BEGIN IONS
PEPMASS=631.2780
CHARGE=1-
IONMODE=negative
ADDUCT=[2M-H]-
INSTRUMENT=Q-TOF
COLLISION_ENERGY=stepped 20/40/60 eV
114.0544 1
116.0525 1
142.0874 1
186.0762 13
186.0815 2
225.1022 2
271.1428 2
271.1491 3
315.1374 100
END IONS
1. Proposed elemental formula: C17H20N2O4
2. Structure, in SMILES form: CCOC1CC1C(=O)NC(Cc1c[nH]c2ccccc12)C(=O)O
